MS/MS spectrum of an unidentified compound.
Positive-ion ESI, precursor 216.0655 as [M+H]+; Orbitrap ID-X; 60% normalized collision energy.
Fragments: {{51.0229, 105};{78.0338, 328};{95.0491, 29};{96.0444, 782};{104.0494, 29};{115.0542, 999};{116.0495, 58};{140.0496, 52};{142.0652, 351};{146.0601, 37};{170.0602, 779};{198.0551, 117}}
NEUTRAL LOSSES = H2O (water) to 198.0551, CH2O2 (formic acid (or H2O + CO)) to 170.0602
FORMULA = C12H9NO3
GROUPS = carboxylic acid; benzene ring; pyridine
SMILES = O=C(O)c1ccccc1Oc1ccccn1
NAME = 2-(pyridin-2-yloxy)benzoic acid
